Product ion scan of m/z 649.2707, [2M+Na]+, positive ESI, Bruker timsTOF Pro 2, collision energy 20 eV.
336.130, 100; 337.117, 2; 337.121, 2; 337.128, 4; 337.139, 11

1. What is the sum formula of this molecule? C15H18F3N3O
2. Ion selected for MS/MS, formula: C30H36F6N6NaO2+
